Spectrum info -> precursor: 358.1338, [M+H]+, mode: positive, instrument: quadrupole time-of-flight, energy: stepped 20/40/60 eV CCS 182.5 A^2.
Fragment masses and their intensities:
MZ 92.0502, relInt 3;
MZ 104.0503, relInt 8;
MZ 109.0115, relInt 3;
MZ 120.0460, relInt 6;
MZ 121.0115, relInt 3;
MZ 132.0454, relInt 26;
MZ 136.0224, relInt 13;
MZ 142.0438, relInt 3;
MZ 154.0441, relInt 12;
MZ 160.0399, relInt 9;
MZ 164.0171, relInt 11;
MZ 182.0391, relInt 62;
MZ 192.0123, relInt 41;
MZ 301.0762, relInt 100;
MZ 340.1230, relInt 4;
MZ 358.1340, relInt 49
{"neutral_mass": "357.1259", "precursor_ion": "C17H20N5O2S+", "fragments": "301.0762 C14H13N4O2S+; 192.0123 C9H6NO2S+; 182.0391 C7H8N3OS+", "formula": "C17H19N5O2S", "smiles": "O=C(CSc1nncn1C1CC1)Nc1cccc(C(=O)NC2CC2)c1", "name": "N-cyclopropyl-3-{2-[(4-cyclopropyl-4H-1,2,4-triazol-3-yl)sulfanyl]acetamido}benzamide"}
